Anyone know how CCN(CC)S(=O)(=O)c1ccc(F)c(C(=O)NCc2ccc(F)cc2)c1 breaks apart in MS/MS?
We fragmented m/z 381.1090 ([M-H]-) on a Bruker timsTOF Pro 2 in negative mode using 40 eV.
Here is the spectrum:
'136.0437': 100
'230.0662': 55
'110.0172': 49
'157.9844': 39
'94.0222': 16
'64.9702': 9
'63.9625': 5
